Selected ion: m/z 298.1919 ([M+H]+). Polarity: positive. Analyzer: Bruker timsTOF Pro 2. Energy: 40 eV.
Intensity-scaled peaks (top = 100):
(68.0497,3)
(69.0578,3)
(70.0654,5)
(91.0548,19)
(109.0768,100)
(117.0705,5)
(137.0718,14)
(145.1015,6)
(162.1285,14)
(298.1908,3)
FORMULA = C18H23N3O
SMILES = Cc1n[nH]c(C)c1CC(=O)N1CCCC1Cc1ccccc1
